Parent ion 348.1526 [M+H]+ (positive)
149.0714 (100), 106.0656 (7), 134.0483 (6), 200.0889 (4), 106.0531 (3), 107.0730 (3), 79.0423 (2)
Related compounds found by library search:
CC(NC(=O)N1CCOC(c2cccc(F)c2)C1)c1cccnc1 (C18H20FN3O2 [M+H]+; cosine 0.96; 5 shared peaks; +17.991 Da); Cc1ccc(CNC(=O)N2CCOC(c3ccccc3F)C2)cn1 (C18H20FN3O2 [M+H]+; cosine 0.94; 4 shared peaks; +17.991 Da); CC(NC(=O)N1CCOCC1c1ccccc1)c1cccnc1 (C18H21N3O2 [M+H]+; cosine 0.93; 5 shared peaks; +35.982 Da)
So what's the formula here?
C18H19F2N3O2
Single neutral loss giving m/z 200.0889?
C8H8N2O
Substructures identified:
urea; benzene ring; pyridine; morpholine; aryl fluoride
Can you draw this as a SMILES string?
c1cc(F)c(F)cc1C1CN(C(=O)NC(C)c2cccnc2)CCO1
Which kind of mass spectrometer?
Bruker timsTOF Pro 2
CE:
40 eV
Collision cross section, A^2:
173.2
